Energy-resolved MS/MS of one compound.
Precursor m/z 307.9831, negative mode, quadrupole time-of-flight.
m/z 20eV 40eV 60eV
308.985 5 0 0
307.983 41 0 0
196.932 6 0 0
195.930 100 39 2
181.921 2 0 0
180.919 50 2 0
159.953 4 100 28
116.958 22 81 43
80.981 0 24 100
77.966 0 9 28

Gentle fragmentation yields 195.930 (C4H3ClNO2S2-) as the main ion, while stronger fragmentation makes 80.981 (C4HS-) the main ion.
Question: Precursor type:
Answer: [M-H]-
Question: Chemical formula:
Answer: C10H12ClNO4S2
Question: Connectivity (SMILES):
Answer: O=C(O)C1(NS(=O)(=O)c2ccc(Cl)s2)CCCC1
